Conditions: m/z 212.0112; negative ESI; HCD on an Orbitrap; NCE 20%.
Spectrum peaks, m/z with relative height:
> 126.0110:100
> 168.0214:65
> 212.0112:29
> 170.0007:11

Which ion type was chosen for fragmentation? [M-H]-. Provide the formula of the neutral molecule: C9H8ClNO3. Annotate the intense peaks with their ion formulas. 170.0007 C7H5ClNO2-, 168.0214 C8H7ClNO-, 126.0110 C6H5ClN-. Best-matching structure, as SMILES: CC(=O)Nc1cc(Cl)ccc1C(=O)O. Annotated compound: 2-acetamido-4-chlorobenzoic acid.
